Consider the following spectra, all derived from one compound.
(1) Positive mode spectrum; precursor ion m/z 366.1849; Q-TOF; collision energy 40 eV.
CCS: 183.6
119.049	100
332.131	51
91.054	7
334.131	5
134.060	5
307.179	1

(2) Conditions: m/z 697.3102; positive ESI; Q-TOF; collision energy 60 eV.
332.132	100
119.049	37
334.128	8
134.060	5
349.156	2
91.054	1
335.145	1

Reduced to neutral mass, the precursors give 348.1511 from 366.1849 as [M+NH4]+, 348.1515 from 697.3102 as [2M+H]+.
Q: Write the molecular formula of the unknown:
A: C18H24N2O3S
Q: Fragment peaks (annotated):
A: from the [2M+H]+ precursor, 332.132 C18H22NO3S+; 134.060 C8H8NO+; 119.049 C8H7O+
Q: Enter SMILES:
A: CC1(C)C2CCC13CS(=O)(=O)N(Cc1cccc(C(N)=O)c1)C3C2
